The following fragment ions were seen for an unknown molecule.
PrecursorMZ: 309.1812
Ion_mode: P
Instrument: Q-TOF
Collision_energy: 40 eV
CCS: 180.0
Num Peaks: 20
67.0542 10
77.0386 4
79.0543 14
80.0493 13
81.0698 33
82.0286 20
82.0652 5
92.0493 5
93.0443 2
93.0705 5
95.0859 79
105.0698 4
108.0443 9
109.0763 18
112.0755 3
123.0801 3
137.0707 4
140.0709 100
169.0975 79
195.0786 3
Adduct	[M+H]+
Neutral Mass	308.1736
Precursor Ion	C16H25N2O4+
Fragments	169.0975 C8H13N2O2+; 140.0709 C7H10NO2+; 95.0859 C7H11+
Formula	C16H24N2O4
Rdbe	6
Groups	amide; alcohol; methoxy
Smiles	COCc1cc(C2CN(C(=O)CC3CCCCC3O)C2)no1
